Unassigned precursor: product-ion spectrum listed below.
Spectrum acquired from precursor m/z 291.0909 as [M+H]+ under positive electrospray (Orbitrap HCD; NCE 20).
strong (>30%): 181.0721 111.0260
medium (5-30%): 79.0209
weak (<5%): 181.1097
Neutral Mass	290.0837
Precursor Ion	C13H15N4O2S+
Fragments	181.0721 C7H9N4O2+; 111.0260 C6H7S+
Formula	C13H14N4O2S
Rdbe	9
Groups	nitrile, thiophene, pyrimidine
Smiles	CC(Nc1c(C#N)c(=O)n(C)c(=O)n1C)c1ccsc1
